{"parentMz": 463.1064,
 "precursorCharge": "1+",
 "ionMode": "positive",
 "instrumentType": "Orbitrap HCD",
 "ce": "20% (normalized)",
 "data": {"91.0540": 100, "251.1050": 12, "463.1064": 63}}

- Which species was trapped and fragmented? [M+H]+
- Best-fit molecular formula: C23H18N4O5S
- Which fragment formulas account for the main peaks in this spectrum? 91.0540 C7H7+
- Key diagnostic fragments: 91.0540 = benzyl/tropylium
- Compound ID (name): N-(3-benzyl-4-oxo-3,4-dihydroquinazolin-6-yl)-3-oxo-3,4-dihydro-2H-1,4-benzoxazine-6-sulfonamide
- Inferred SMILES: O=C1COc2ccc(S(=O)(=O)Nc3ccc4ncn(Cc5ccccc5)c(=O)c4c3)cc2N1
